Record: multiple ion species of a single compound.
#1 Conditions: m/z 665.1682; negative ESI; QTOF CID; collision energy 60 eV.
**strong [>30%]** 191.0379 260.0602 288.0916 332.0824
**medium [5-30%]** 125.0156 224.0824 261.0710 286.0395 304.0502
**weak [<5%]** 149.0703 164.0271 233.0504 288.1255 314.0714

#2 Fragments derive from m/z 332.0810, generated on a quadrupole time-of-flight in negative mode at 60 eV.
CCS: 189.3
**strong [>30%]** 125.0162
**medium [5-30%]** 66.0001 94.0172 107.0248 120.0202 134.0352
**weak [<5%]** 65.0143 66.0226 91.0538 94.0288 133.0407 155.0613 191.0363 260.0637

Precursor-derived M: 333.0877 from 665.1682 as [2M-H]-, 333.0883 from 332.0810 as [M-H]-.
1. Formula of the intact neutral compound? C16H16ClN3O3
2. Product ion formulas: from the [2M-H]- precursor, 304.0502 C14H11ClN3O3-; 288.0916 C15H15ClN3O-; 286.0395 C14H9ClN3O2-; 260.0602 C13H11ClN3O-; 191.0379 C10H8ClN2-
3. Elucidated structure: O=C(NC1(C(=O)O)CCC1)c1cnn(Cc2ccccc2Cl)c1
